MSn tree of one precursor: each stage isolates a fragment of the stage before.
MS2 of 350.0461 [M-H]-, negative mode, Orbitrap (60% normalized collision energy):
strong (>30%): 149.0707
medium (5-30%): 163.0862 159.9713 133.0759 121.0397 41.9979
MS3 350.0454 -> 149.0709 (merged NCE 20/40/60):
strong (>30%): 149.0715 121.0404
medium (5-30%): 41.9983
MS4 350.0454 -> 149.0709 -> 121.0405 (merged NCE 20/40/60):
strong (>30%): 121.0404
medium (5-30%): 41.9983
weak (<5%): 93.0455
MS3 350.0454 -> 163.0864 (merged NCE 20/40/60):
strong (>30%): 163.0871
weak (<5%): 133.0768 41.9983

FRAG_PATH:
C16H14Cl2N3O2- -(C8H5Cl2NO)-> C8H9N2O- -(C2H4)-> C6H5N2O-
C16H14Cl2N3O2- -(C7H3Cl2NO)-> C9H11N2O-
Formula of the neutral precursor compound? C16H15Cl2N3O2
Structure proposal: O=C(Cn1cnc2c(c1=O)CCCC2)Nc1ccc(Cl)c(Cl)c1
